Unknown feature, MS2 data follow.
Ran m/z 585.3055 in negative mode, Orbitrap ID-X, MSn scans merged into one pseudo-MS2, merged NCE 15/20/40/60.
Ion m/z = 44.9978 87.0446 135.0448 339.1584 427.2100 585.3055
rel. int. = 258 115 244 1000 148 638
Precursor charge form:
[M+HCOO]-
Predicted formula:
C32H44O7
Proper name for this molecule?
Ciclesonide
Suggested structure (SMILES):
CC(C)C(=O)OCC(=O)C12OC(C3CCCCC3)OC1CC1C3CCC4=CC(=O)C=CC4(C)C3C(O)CC12C
